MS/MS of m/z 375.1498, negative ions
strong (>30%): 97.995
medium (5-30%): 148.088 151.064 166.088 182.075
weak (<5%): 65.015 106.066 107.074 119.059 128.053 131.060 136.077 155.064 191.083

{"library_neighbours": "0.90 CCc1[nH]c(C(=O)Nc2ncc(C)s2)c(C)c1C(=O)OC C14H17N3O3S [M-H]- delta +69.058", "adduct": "[M-H]-", "formula": "C18H24N4O3S", "fragments": "182.075 C8H12N3S-, 166.088 C9H12NO2-, 155.064 C7H11N2S-, 97.995 C3H2N2S-", "smiles": "CCc1[nH]c(C(=O)Nc2ncc(C3CCNCC3)s2)c(C)c1C(=O)OC", "instrument": "Bruker timsTOF Pro 2", "collision_energy": "60 eV", "ccs": "202.2"}
